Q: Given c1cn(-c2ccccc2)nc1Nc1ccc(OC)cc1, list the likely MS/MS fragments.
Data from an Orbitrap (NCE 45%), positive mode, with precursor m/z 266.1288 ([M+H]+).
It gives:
strong (>30%): 158.071 122.060
medium (5-30%): 266.129 131.060 103.054 134.060 148.063 163.087 130.065 104.049 95.049 106.065 136.076 133.076 222.103 235.111 132.068 223.110
weak (<5%): 143.060
